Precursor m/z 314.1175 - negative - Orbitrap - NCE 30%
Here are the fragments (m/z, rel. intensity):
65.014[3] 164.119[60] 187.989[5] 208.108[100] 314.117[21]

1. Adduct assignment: [M-H]-
2. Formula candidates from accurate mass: C8H22ClN7O2S (+1.1 ppm), C13H21N3O4S (-1.6 ppm), C15H22ClNO4 (+3.3 ppm); 22 CHNOPSFCl formulas within 5 ppm
3. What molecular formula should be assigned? C13H21N3O4S
4. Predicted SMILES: CCCS(=O)(=O)N1CCCC(c2nc(C(=O)O)c(C)[nH]2)C1
5. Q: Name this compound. 4-methyl-2-[1-(propane-1-sulfonyl)piperidin-3-yl]-1H-imidazole-5-carboxylic acid
